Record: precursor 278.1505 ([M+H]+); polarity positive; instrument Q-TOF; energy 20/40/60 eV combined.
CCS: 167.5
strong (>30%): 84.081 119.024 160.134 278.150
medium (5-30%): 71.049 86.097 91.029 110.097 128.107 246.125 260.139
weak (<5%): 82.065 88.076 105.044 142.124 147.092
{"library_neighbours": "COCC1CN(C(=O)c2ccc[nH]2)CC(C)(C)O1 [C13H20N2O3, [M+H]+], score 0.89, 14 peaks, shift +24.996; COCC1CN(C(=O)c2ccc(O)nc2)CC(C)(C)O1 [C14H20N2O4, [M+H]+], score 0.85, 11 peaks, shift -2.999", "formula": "C14H19N3O3", "fragments": "260.139 C14H18N3O2+, 246.125 C13H16N3O2+, 160.134 C8H18NO2+, 119.024 C6H3N2O+, 84.081 C5H10N+", "smiles": "COCC1CN(C(=O)c2cc(C#N)c[nH]2)CC(C)(C)O1"}
